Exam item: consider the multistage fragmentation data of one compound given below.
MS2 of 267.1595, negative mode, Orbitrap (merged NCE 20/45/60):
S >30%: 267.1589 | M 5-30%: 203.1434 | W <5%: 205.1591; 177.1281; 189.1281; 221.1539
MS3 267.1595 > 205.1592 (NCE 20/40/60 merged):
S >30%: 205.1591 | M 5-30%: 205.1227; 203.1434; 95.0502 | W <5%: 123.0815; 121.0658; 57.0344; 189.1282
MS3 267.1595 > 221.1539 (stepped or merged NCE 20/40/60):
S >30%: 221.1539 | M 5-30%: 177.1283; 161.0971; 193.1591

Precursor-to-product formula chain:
C15H23O4- -(CH2O3)-> C14H21O-
C15H23O4- -(CH2O2)-> C14H21O2-
1. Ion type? [M-H]-
2. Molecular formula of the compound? C15H24O4
3. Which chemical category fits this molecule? Sesquiterpenoids
4. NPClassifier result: Terpenoids > Sesquiterpenoids
5. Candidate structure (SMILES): C=C(C(=O)O)C1CCC2(C)CCC(O)C(C)(O)C2C1
6. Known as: 3alpha-hydroxyilicic acid
